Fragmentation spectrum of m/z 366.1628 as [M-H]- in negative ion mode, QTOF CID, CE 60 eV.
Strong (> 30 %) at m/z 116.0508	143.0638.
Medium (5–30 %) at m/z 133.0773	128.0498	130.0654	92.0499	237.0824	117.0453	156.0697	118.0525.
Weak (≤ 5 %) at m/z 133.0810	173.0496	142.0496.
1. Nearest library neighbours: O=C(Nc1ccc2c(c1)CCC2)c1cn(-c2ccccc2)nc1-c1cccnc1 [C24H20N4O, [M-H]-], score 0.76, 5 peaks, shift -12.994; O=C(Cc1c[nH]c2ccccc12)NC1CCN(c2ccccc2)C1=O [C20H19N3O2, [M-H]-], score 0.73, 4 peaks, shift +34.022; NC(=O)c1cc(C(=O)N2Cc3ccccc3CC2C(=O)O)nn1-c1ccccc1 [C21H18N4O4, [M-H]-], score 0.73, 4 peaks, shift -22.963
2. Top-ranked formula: C21H22FN3O2
3. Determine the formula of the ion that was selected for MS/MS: C21H21FN3O2-
4. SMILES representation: CC(C)C(NCc1cn(-c2ccccc2)nc1-c1ccc(F)cc1)C(=O)O
